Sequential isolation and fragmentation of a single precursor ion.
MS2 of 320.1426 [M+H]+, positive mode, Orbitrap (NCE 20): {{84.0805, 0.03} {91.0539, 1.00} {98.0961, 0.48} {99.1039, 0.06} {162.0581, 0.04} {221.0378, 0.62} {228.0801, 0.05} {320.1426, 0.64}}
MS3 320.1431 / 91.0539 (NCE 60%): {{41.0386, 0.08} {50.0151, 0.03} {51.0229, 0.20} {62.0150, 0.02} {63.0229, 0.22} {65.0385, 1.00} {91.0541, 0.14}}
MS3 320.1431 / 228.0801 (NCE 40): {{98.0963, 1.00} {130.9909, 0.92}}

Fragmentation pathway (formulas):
C16H22N3O2S+, minus C9H15N3O2S gives C7H7+
C16H22N3O2S+, minus C7H8 gives C9H14N3O2S+
Which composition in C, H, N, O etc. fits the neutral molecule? C16H21N3O2S. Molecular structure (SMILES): C1(C)CCCN(S(=O)(=O)c2cnn(Cc3ccccc3)c2)C1.
